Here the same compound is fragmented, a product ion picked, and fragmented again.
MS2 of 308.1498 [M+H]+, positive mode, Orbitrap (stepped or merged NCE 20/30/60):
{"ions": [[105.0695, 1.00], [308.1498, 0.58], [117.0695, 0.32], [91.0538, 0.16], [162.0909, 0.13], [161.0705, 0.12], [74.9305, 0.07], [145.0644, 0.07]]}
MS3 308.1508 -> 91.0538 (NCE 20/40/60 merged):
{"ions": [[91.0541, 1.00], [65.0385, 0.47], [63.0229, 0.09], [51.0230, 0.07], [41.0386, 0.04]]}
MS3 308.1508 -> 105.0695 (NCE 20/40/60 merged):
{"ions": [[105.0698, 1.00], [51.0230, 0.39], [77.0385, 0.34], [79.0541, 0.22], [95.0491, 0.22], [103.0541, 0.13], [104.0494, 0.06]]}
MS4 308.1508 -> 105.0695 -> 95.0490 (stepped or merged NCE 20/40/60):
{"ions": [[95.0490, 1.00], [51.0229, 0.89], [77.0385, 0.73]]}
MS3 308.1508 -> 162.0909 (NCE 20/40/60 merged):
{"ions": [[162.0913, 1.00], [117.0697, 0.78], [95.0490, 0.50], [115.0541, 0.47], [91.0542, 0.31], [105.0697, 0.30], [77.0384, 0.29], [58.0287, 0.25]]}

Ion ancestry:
C17H18N5O+ -(C10H11N5O)-> C7H7+
C17H18N5O+ -(C9H9N5O)-> C8H9+
C17H18N5O+ -(C7H6N4)-> C10H12NO+
{"formula": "C17H17N5O", "smiles": "CC(NC(=O)Cn1nnc(-c2ccccc2)n1)c1ccccc1"}
